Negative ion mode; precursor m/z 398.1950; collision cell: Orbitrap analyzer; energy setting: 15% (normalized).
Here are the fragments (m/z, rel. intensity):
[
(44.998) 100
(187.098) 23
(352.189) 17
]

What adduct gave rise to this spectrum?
[M+HCOO]-
Write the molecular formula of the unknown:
C18H23N7O
Proposed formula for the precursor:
C19H24N7O3-
Fragment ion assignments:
352.189 C18H22N7O-, 187.098 C10H11N4-
So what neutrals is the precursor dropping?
CH2O2 (formic acid from the adduct) to 352.189
What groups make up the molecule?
nitrile, urea, pyridine, piperazine, pyrazole
In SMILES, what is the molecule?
Cc1c(C(C)NC(=O)N2CCN(c3ccc(C#N)cn3)CC2)cnn1C
